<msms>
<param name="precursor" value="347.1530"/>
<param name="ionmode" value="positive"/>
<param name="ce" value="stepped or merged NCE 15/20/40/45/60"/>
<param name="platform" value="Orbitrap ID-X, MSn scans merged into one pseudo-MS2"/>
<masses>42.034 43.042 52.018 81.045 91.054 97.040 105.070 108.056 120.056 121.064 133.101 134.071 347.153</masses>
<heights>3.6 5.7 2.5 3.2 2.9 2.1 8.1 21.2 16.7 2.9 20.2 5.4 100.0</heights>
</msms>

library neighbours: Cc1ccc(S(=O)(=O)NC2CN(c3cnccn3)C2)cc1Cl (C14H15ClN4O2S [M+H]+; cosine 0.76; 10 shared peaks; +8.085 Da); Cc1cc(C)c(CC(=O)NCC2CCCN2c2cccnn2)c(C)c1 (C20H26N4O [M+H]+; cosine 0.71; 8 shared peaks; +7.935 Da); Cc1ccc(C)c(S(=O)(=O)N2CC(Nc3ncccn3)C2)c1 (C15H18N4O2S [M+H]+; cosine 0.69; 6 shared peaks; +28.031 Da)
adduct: [M+H]+
formula: C17H22N4O2S
precursor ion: C17H23N4O2S+
fragments: 133.101 C10H13+, 120.056 C6H6N3+, 108.056 C5H6N3+
smiles: Cc1cc(C)c(C)c(S(=O)(=O)NC2CN(c3cnccn3)C2)c1C
